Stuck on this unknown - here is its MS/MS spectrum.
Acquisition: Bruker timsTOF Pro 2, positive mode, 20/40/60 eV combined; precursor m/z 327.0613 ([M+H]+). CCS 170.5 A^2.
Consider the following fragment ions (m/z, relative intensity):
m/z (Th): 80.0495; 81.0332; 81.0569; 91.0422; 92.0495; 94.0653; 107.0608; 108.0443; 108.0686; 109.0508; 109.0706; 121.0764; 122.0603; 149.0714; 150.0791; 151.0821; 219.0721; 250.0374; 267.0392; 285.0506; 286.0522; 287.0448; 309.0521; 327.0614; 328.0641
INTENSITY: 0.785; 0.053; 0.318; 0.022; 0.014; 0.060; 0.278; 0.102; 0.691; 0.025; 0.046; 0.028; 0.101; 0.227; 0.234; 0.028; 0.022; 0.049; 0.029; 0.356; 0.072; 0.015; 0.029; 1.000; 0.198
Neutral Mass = 326.0537
Fragments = 285.0506 C12H11F2N2O2S+, 150.0791 C8H10N2O+, 149.0714 C8H9N2O+, 122.0603 C7H8NO+, 108.0686 C6H8N2+, 107.0608 C6H7N2+, 94.0653 C6H8N+
Neutral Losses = C2H2O (ketene) to 285.0506
Formula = C14H12F2N2O3S
Rdbe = 9
Groups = amide; aniline nitrogen; sulfonamide; benzene ring; aryl fluoride
Smiles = CC(=O)Nc1cccc(NS(=O)(=O)c2ccc(F)c(F)c2)c1
